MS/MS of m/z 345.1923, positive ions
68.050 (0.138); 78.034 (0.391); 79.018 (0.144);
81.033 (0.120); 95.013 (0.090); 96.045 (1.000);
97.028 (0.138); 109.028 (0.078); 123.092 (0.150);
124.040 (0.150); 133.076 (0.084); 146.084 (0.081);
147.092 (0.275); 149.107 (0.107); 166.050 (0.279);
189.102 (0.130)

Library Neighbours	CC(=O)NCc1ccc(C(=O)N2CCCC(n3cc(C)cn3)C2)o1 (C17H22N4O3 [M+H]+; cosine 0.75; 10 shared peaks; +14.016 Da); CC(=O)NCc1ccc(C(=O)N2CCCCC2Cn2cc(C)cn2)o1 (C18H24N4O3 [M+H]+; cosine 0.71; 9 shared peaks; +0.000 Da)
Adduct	[M+H]+
Candidate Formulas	C18H24N4O3 (+0.5 ppm), C13H24F4N4O2 (+4.3 ppm), C15H30F2O4S (+5.0 ppm); 44 CHNOPSFCl formulas within 10 ppm
Formula	C18H24N4O3
Precursor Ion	C18H25N4O3+
Fragments	166.050 C8H8NO3+; 147.092 C9H11N2+; 124.040 C6H6NO2+; 123.092 C7H11N2+; 96.045 C5H6NO+; 79.018 C5H3O+; 78.034 C5H4N+; 68.050 C4H6N+
Name	N-({5-[2-(1,3,5-trimethyl-1H-pyrazol-4-yl)pyrrolidine-1-carbonyl]furan-2-yl}methyl)acetamide
Smiles	CC(=O)NCc1ccc(C(=O)N2CCCC2c2c(C)nn(C)c2C)o1
Instrument	Bruker timsTOF Pro 2
Collision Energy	60 eV
Ccs	173.7
